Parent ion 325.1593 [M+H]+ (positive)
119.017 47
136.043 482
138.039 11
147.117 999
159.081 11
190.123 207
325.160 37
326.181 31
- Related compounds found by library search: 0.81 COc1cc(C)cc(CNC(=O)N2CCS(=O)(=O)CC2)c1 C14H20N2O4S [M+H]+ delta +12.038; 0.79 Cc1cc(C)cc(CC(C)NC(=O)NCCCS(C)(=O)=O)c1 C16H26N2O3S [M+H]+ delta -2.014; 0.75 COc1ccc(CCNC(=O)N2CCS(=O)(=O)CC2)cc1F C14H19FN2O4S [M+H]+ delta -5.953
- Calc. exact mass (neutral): 324.1508
- Formulas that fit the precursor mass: C13H23ClF2N4O (-2.5 ppm), C12H24N2O8 (-3.8 ppm), C16H24N2O3S (+3.9 ppm), C13H22F2N2O5 (+7.2 ppm), C16H27ClF2S (+9.3 ppm); 39 CHNOPSFCl formulas within 10 ppm
- Molecular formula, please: C16H24N2O3S
- Exam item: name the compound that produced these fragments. 3-[(1,1-dioxo-1lambda6-thietan-3-yl)methyl]-1-[2-(2,4,6-trimethylphenyl)ethyl]urea
- Structure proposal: C1C(CNC(=O)NCCc2c(C)cc(C)cc2C)CS1(=O)=O
- Which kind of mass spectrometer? Bruker timsTOF Pro 2
- Collision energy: 20 eV
- CCS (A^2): 172.3
